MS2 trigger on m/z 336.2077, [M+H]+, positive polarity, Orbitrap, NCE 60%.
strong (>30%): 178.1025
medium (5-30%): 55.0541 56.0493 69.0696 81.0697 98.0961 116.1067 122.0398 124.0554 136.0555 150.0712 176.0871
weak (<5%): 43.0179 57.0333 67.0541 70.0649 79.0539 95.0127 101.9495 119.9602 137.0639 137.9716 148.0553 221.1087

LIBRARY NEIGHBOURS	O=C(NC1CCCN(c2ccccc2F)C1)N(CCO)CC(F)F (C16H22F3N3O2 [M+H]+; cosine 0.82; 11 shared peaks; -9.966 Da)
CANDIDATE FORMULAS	C18H26FN3O2 (-1.4 ppm), C11H26FN9S (-3.5 ppm), C15H27F2N3O3 (-4.8 ppm); 11 CHNOPSFCl formulas within 5 ppm
FORMULA	C18H26FN3O2
FRAGMENTS	178.1025 C11H13FN+, 176.0871 C11H11FN+, 150.0712 C9H9FN+, 136.0555 C8H7FN+, 124.0554 C7H7FN+, 122.0398 C7H5FN+, 98.0961 C6H12N+, 69.0696 C5H9+
GROUPS	alcohol, aniline nitrogen, urea, benzene ring, piperidine, pyrrolidine, aryl fluoride
SMILES	CC(O)C1CCN(C(=O)NC2CCCN(c3ccccc3F)C2)C1
